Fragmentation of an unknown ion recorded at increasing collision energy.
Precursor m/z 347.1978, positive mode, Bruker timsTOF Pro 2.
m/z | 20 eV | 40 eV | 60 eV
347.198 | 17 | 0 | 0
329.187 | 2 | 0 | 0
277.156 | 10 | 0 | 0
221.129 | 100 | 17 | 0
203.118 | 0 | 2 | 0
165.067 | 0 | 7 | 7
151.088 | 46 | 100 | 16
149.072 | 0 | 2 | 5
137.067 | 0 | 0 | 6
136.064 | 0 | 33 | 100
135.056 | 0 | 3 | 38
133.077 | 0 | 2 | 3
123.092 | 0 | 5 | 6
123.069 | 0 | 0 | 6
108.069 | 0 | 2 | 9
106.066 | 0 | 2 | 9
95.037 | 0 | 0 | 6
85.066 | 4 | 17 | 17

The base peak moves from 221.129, C12H17N2O2+, at the lowest energy to 136.064, C7H8N2O+, at the highest.
Ionized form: [M+H]+. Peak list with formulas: 221.129 C12H17N2O2+; 151.088 C8H11N2O+; 136.064 C7H8N2O+; 135.056 C7H7N2O+; 85.066 C5H9O+. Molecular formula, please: C19H26N2O4. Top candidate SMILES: C(=O)(CC1CCCCO1)Nc1ccc2c(c1)N(C)C(=O)C(C)(C)CO2. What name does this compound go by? 2-(oxan-2-yl)-N-(3,3,5-trimethyl-4-oxo-2,3,4,5-tetrahydro-1,5-benzoxazepin-7-yl)acetamide.
